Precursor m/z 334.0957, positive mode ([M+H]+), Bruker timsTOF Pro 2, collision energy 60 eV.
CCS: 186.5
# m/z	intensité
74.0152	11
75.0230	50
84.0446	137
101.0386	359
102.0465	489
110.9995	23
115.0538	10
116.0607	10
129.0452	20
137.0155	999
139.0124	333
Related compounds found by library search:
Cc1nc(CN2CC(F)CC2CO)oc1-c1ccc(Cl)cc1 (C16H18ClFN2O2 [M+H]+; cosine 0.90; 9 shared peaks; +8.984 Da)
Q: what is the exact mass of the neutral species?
333.0880
What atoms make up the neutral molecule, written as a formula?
C16H16ClN3O3
Fragment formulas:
84.0446 C4H6NO+, 75.0230 C6H3+
Common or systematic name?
(2R)-N-{[5-(4-chlorophenyl)-4-methyl-1,3-oxazol-2-yl]methyl}-5-oxopyrrolidine-2-carboxamide
In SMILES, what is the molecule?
Cc1nc(CNC(=O)C2CCC(=O)N2)oc1-c1ccc(Cl)cc1
